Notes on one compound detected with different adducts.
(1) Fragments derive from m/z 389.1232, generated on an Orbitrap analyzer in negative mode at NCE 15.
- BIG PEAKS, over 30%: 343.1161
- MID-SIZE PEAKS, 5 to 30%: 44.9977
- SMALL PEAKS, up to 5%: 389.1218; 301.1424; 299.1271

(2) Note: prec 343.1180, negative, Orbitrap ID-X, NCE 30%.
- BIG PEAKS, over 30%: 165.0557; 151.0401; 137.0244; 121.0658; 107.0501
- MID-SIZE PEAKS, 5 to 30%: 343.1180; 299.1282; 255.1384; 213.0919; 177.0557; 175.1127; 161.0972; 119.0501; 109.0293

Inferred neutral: 344.1250 from 389.1232 as [M+HCOO]-, 344.1253 from 343.1180 as [M-H]-
formula: C19H20O6
fragments: from the [M-H]- precursor, 165.0557 C9H9O3-, 151.0401 C8H7O3-, 137.0244 C7H5O3-, 121.0658 C8H9O-, 107.0501 C7H7O-
class: Organoheterocyclic compounds > Lactones > Gamma butyrolactones
smiles: CC1CC2(O)OC(=O)C3=C2C(CCC3)C12CC(c1ccoc1)OC2=O
